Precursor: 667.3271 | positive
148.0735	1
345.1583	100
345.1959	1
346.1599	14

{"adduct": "[2M+Na]+", "neutral_mass": "322.1681", "formula": "C20H22N2O2", "groups": "amide; secondary amine; benzene ring", "smiles": "O=C(C1NCCOc2ccccc21)N1CC(Cc2ccccc2)C1", "instrument": "Bruker timsTOF Pro 2", "collision_energy": "stepped 20/40/60 eV", "ccs": "262.3"}
